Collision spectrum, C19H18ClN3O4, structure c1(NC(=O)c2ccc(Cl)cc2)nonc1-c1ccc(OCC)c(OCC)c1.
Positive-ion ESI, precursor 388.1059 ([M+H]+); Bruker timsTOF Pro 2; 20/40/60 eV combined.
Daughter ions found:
m/z: 138.9953 Int.: 100 C7H4ClO+
m/z: 358.1085 Int.: 99
m/z: 135.0319 Int.: 68
m/z: 111.0001 Int.: 48 C6H4Cl+
m/z: 191.0943 Int.: 40
m/z: 109.0288 Int.: 37
Collision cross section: 194.6
